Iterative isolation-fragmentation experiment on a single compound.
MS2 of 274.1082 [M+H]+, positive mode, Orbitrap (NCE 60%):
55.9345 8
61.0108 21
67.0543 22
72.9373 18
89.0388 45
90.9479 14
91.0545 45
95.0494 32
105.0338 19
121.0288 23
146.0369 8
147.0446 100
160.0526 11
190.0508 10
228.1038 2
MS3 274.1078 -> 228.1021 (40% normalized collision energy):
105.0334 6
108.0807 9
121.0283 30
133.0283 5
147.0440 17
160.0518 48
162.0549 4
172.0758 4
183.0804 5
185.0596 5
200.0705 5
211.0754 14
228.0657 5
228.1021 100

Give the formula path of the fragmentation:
C15H16NO4+ -(CH2O2)-> C14H14NO2+
{"formula": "C15H15NO4", "smiles": "O=C(NCC1(O)CCC1)c1cc(=O)c2ccccc2o1"}
